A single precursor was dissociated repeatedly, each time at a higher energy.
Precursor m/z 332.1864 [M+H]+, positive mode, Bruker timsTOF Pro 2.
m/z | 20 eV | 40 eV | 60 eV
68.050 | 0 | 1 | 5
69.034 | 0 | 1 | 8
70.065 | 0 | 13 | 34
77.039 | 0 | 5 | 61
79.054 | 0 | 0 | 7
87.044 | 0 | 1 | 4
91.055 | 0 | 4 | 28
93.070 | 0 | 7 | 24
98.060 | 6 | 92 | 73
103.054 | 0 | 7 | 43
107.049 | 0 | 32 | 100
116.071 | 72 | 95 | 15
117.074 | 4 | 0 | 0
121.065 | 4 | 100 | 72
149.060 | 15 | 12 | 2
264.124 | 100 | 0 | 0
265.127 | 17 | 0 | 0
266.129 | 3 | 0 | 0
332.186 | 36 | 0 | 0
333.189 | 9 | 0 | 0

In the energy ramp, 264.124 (C14H18NO4+) starts as the base peak and 107.049 (C7H7O+) ends as it.
Q: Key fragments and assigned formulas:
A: 264.124 C14H18NO4+, 149.060 C9H9O2+, 121.065 C8H9O+, 116.071 C5H10NO2+, 107.049 C7H7O+, 103.054 C8H7+, 98.060 C5H8NO+, 93.070 C7H9+
Q: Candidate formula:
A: C19H25NO4
Q: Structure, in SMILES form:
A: O=C(O)C1CCN(C(=O)CCc2cccc(OC3CCCC3)c2)C1
Q: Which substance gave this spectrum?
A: 1-{3-[3-(cyclopentyloxy)phenyl]propanoyl}pyrrolidine-3-carboxylic acid
